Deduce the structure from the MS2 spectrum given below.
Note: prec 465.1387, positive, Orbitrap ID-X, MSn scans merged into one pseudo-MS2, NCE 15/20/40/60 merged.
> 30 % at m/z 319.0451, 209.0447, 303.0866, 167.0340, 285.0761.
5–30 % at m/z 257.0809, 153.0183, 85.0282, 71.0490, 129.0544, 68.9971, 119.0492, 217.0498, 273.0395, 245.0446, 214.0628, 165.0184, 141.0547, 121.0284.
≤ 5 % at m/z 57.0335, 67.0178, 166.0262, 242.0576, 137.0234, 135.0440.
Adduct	[M+H]+
Formula	C22H24O11
Smiles	COc1cc(O)c2c(=O)cc(C3(O)C=CC(OC4OC(CO)C(O)C(O)C4O)C=C3)oc2c1
